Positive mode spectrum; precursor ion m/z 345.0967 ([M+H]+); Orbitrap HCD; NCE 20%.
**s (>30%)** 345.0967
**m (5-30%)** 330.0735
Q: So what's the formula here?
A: C18H16O7
Q: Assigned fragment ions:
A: 330.0735 C17H14O7+
Q: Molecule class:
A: O-methylated flavonoids
Q: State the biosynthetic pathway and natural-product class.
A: Shikimates and Phenylpropanoids > Flavonoids
Q: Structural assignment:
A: COc1ccc(-c2cc(=O)c3c(O)c(OC)c(O)cc3o2)cc1OC
Q: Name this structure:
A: Eupatilin
